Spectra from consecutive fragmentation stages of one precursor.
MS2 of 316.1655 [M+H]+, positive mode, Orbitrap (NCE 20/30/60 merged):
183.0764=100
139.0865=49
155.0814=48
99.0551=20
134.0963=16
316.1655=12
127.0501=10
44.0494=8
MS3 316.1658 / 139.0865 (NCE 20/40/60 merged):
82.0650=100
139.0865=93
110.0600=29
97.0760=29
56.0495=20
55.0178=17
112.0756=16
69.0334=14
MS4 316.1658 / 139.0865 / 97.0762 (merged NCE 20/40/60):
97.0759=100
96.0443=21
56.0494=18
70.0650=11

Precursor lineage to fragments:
C17H22N3O3+, minus C10H11NO2 gives C7H11N2O+, minus C2H2O gives C5H9N2+
formula	C17H21N3O3
smiles	c1cccc2c1N(C(=O)CCCN1C(=O)CN(C)C1=O)C(C)C2
